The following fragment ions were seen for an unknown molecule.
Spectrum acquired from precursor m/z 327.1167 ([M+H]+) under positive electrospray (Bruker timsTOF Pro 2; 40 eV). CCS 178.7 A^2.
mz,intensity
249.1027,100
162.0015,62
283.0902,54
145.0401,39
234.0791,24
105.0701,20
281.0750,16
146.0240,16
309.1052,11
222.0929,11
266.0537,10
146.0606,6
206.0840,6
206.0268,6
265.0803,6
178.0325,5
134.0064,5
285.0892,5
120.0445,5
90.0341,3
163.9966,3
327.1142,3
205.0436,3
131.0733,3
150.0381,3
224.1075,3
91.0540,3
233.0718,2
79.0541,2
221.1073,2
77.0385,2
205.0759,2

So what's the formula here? C18H18N2O2S. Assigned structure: Cc1cc(C)cc(-n2c(SCCO)nc3ccccc3c2=O)c1.
